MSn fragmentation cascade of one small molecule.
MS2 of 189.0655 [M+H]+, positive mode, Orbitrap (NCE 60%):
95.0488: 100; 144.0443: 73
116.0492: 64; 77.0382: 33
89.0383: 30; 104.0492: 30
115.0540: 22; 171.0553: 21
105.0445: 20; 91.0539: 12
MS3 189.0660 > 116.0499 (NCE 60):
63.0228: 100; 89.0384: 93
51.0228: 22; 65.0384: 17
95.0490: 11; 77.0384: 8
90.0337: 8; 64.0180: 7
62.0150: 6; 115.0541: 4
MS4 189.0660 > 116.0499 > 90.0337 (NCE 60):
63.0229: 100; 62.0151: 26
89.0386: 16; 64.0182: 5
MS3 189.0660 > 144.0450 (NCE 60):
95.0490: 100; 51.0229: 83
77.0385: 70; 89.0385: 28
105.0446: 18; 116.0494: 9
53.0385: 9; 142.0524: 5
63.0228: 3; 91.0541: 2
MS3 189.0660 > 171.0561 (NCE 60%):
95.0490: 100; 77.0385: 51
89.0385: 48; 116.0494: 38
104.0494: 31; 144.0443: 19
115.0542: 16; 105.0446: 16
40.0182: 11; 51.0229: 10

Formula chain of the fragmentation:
C10H9N2O2+ -(CH3NO)-> C9H6NO+
C10H9N2O2+ -(H2O)-> C10H7N2O+
Formula	C10H8N2O2
Smiles	c1cccc(-c2[nH]ncc2C(=O)O)c1
